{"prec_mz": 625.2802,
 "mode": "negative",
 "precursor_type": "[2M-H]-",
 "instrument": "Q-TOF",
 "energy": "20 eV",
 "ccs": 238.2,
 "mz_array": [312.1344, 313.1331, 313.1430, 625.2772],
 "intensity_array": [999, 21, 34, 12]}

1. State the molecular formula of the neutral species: C17H19N3O3
2. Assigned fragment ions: 312.1344 C17H18N3O3-
